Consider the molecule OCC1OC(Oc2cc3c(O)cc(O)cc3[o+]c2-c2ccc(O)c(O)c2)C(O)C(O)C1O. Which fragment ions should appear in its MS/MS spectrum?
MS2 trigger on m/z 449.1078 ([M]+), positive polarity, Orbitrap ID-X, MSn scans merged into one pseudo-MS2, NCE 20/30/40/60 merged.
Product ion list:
68.997: 8; 81.034: 4; 109.028: 3;
115.054: 6; 121.028: 7; 128.062: 3;
129.070: 3; 137.023: 25; 139.054: 4;
143.049: 3; 157.065: 7; 171.044: 3;
185.060: 6; 213.055: 14; 241.050: 4;
287.055: 100
